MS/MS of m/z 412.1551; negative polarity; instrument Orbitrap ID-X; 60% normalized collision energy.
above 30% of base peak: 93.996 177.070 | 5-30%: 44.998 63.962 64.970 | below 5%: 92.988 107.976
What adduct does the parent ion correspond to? [M+HCOO]-. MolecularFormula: C17H25N3O4S. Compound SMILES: CNS(=O)(=O)C1CCN(C(=O)NC2COc3c(C)cccc3C2)CC1.
